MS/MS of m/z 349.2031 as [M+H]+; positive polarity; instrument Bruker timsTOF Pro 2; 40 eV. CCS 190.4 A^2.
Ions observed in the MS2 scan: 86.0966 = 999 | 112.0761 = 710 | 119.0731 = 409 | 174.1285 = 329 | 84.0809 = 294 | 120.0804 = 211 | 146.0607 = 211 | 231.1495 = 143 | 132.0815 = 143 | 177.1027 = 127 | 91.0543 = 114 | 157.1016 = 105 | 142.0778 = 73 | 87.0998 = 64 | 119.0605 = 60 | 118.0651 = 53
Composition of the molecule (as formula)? C21H24N4O. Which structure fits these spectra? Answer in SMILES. CN(C(=O)NCc1ccc(Cn2cnc3ccccc32)cc1)C1CCC1.
